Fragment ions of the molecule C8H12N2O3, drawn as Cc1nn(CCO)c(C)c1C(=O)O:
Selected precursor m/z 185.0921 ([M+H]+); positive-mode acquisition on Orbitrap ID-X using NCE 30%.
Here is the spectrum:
45.0333 : 26 C2H5O+
82.0648 : 7
97.0757 : 42 C5H9N2+
123.0914 : 45 C7H11N2+
141.0656 : 71 C6H9N2O2+
141.1022 : 13 C7H13N2O+
167.0815 : 54 C8H11N2O2+
185.0921 : 100 C8H13N2O3+
